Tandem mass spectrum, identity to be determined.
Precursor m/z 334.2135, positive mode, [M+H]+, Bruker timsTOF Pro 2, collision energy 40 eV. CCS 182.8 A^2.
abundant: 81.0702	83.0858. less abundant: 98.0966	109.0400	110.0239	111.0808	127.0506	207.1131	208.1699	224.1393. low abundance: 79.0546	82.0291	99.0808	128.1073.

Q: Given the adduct [M+H]+, what is the neutral mass? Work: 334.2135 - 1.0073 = 333.2062 Da.
10 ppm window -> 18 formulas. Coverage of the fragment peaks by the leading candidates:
C15H28FN3O4 -0.5 ppm, 78%
C18H27N3O3 +2.9 ppm, 98%
C12H28N7O2P +6.0 ppm, 95%
C11H24FN9O2 +7.6 ppm, 95%
Coverage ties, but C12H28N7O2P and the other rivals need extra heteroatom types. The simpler C18H27N3O3 is right (+2.9 ppm; RDBE 7).
Which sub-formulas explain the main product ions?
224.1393 C11H18N3O2+, loss of C7H10O
207.1131 C11H15N2O2+, loss of C7H13NO
127.0506 C5H7N2O2+, loss of C13H21NO
111.0808 C7H11O+, loss of C11H17N3O2
110.0239 C5H4NO2+, loss of C13H24N2O
109.0400 C5H5N2O+, loss of C13H23NO2
98.0966 C6H12N+, loss of C12H16N2O3
83.0858 C6H11+, loss of C12H17N3O3
81.0702 C6H9+, loss of C12H19N3O3
Annotated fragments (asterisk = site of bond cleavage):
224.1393 *NCC1CCC(NC(=O)Cc2ccon2)C1
207.1131 *CC1CCC(NC(=O)Cc2ccon2)C1
127.0506 *NC(=O)Cc1ccon1
111.0808 *C(=O)C1CCCC1C
Compound: CC1CCCC1C(=O)NCC1CCC(NC(=O)Cc2ccon2)C1; Formula: C18H27N3O3
